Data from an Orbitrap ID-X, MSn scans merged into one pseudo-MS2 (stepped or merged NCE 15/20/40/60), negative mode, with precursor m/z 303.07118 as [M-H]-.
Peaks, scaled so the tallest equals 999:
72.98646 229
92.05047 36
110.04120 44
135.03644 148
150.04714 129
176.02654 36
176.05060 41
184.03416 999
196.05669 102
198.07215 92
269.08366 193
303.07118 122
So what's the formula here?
C14H13FN4OS
Give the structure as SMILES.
O=C(NNC(=S)Nc1ccc(F)cc1)Nc1ccccc1
